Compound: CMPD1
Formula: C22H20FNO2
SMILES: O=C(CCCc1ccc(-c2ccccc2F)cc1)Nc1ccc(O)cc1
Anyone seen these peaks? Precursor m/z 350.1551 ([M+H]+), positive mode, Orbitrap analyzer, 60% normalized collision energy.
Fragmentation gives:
strong (>30%): 185.076 [C13H10F+] 108.044 [C6H6NO+] 110.060 [C6H8NO+]
medium (5-30%): 203.086 [C16H11+] 165.070 [C13H9+] 111.044 202.078 [C16H10+] 65.039 [C5H5+] 178.079 92.050 [C6H6N+] 136.040 [C7H6NO2+] 179.086 [C14H11+]
weak (<5%): 223.092 [C16H12F+] 183.061 [C13H8F+] 184.069 [C13H9F+] 199.092 [C14H12F+]
